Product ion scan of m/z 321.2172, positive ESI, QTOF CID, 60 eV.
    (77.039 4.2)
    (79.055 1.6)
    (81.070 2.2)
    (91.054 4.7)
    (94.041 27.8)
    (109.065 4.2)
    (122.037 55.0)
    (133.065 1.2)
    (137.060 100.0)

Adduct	[M+H]+
Formula	C18H28N2O3
Fragments	137.060 C8H9O2+, 122.037 C7H6O2+, 94.041 C6H6O+
Groups	methoxy; secondary amine; tertiary amine; benzene ring; morpholine
Smiles	COc1ccc(CNCC2CN(C)CCO2)cc1OCC1CC1
